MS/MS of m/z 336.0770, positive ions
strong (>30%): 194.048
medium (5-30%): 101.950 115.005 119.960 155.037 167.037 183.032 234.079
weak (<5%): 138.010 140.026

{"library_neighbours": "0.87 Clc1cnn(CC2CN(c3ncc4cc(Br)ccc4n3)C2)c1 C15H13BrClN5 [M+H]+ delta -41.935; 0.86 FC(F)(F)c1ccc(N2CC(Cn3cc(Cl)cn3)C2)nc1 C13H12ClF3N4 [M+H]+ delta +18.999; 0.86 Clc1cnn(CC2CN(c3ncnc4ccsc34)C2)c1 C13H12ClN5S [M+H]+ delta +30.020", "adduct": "[M+H]+", "neutral_mass": "335.0705", "candidate_formulas": "C10H14FN5O5S (-0.7 ppm), C8H16F2N3O7P (+1.0 ppm), C15H15Cl2N5 (-2.2 ppm); 47 CHNOPSFCl formulas within 5 ppm", "formula": "C15H15Cl2N5", "groups": "nitrile; pyridine; pyrazole; aryl chloride", "smiles": "N1(c2nc(C)c(Cl)c(C)c2C#N)CC(Cn2cc(Cl)cn2)C1", "instrument": "Orbitrap ID-X", "collision_energy": "NCE 60"}
